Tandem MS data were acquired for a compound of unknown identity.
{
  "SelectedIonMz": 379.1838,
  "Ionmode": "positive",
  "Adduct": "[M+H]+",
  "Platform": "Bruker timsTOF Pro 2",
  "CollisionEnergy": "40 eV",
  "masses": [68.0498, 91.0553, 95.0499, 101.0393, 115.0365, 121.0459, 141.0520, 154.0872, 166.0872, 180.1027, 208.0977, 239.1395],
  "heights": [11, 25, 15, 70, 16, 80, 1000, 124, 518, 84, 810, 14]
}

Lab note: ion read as [M+H]+, so M = 379.1838 - 1.0073 = 378.1765 Da.
Taking C20H24F2N2O3 from the 81 candidates at 10 ppm (+2.7 ppm error, RDBE 9).
Product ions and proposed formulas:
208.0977 C11H14NO3+, loss of C9H11F2N
141.0520 C8H7F2+, loss of C12H18N2O3
Correct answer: C1CCCC2C(=O)N(CCC(=O)N(C)C(C)c3ccc(F)c(F)c3)C(=O)C12 with formula C20H24F2N2O3
